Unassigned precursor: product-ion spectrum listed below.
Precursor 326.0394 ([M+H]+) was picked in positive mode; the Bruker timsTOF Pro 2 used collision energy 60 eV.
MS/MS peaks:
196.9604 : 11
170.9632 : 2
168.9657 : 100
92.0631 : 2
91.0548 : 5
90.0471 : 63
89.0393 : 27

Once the [M+H]+ adduct is accounted for, M = 326.0394 - 1.0073 = 325.0321 Da.
Allowing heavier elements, C14H16BrNO3 fits at +2.4 ppm (RDBE 7).
Interpreting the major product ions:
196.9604 C8H6BrO+, loss of C6H11NO2
168.9657 C7H6Br+, loss of C7H11NO3
91.0548 C7H7+, loss of C7H10BrNO3
90.0471 C7H6+, loss of C7H11BrNO3
89.0393 C7H5+, loss of C7H12BrNO3
Assign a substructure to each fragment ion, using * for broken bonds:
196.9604 *C(=O)c1cccc(Br)c1C
168.9657 *c1cccc(Br)c1C
91.0548 *c1cccc(*)c1C
90.0471 *c1cccc(*)c1C
The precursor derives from 2-[(3-bromo-2-methylphenyl)formamido]-2-cyclopropylpropanoic acid (C14H16BrNO3), SMILES Cc1c(Br)cccc1C(=O)NC(C)(C(=O)O)C1CC1.
